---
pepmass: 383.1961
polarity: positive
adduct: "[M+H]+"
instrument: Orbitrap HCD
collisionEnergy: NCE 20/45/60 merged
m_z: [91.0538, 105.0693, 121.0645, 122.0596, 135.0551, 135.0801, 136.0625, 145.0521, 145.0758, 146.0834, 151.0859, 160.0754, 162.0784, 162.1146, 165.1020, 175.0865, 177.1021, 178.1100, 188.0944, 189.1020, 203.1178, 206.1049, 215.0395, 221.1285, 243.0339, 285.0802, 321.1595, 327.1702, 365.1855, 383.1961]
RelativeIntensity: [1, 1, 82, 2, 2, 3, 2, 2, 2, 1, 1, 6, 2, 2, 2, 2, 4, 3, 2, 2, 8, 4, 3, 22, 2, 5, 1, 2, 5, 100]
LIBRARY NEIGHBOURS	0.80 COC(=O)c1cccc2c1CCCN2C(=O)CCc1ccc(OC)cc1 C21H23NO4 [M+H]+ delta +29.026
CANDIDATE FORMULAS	C22H26N2O4 (-1.1 ppm), C16H27N6O3P (+1.6 ppm), C15H28F6N2S (+2.8 ppm), C15H23FN8O3 (+2.9 ppm), C21H29F2O2P (+3.9 ppm); 35 CHNOPSFCl formulas within 5 ppm
FORMULA	C22H26N2O4
RDBE	11
SMILES	COc1ccc(CCC(=O)Nc2ccc(OC)c(N3CCCCC3=O)c2)cc1
